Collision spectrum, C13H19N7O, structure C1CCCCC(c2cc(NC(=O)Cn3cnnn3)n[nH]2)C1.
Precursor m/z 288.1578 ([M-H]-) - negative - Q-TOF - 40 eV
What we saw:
[121.0649 ... 2; 178.1346 ... 100 [C10H16N3-]; 190.1347 ... 11 [C11H16N3-]; 204.1138 ... 21 [C11H14N3O-]]
CCS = 174.8
